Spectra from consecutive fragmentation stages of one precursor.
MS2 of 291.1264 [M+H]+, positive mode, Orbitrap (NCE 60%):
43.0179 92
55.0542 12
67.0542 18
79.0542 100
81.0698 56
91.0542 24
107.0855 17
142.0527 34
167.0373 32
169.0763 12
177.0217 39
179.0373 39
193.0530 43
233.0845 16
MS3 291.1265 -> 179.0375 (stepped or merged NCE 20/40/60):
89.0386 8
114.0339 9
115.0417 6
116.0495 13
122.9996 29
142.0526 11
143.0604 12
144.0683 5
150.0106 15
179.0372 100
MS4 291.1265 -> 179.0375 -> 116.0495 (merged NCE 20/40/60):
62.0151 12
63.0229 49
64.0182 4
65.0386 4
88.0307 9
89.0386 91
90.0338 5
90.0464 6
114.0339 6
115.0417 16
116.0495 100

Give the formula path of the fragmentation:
C16H20ClN2O+ -(C7H12O)-> C9H8ClN2+ -(CH2ClN)-> C8H6N+
1. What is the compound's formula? C16H19ClN2O
2. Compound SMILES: Cc1c(N2C3CCC2CC(C)(O)C3)ccc(C#N)c1Cl
